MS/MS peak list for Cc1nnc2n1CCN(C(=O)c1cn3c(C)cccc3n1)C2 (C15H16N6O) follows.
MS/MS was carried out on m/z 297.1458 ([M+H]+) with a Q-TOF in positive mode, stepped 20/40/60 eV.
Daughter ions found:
[
103.030 18
104.048 19
131.061 35
159.056 100
159.071 20
297.149 56
]
